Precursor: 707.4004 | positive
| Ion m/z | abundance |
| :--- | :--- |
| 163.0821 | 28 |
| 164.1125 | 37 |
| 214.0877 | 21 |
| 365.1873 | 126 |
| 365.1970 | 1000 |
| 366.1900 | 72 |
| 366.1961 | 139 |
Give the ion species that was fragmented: [2M+Na]+. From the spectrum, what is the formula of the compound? C19H26N4O2. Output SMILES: C1CCN(CC(=O)NCCOc2cccc(C)c2)CC1c1ccn[nH]1. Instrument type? Bruker timsTOF Pro 2. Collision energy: 60 eV. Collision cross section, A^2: 263.6.
